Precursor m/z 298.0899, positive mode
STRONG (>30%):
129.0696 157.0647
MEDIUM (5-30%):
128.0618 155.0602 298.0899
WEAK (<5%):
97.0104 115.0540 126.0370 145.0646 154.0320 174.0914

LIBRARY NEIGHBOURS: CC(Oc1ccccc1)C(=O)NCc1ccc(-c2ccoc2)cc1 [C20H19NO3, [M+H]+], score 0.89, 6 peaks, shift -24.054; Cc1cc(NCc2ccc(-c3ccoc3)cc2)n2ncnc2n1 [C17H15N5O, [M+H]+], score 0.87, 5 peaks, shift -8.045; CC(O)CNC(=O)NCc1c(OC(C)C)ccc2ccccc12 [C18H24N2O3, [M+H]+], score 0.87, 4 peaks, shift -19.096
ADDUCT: [M+H-H2O]+
FORMULA: C17H17NO3S
SMILES: O=C(Cc1cccs1)NCCC(O)c1cc2ccccc2o1
INSTRUMENT: Orbitrap ID-X
COLLISION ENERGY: NCE 15/20/60 merged
